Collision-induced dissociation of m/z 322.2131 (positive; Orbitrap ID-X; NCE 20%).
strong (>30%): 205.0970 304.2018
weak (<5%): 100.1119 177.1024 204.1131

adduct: [M+H]+
formula: C17H27N3O3
smiles: CCC(C)C(CO)NC(=O)Cn1nc2c(cc1=O)CCCCC2
